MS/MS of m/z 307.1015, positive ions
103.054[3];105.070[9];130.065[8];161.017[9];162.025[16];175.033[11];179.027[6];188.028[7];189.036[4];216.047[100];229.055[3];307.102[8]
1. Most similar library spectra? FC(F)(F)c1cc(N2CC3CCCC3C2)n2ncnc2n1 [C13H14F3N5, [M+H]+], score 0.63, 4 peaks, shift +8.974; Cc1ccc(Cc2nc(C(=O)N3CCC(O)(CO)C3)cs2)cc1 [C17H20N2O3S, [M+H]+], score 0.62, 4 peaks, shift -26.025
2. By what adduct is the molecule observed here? [M+H]+
3. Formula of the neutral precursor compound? C17H14N4S
4. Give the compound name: EiM08-30574
5. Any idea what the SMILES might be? c1ccc(CCc2nc3nccc(-c4ccsc4)n3n2)cc1
6. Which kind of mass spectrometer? Orbitrap ID-X
7. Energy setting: NCE 60
